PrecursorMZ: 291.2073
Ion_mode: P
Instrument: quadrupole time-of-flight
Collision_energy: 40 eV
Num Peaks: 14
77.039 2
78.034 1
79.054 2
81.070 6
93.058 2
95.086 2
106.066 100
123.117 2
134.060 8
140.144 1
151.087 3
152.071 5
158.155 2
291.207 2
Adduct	[M+H]+
Formula	C17H26N2O2
Smiles	O=C(CCc1ccncc1)NC(CO)CC1CCCCC1
